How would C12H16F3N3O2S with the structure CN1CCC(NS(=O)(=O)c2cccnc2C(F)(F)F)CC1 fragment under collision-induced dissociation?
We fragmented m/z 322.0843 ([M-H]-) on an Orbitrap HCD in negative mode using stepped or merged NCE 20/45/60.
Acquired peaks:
-----
322.0843 [100%] [C12H15F3N3O2S-],
146.0216 [39%] [C6H3F3N-],
63.9619 [25%] [O2S-],
258.1216 [17%],
161.0327 [14%],
68.9952 [10%] [CF3-],
195.0732 [9%],
64.9697 [7%] [HO2S-]
-----
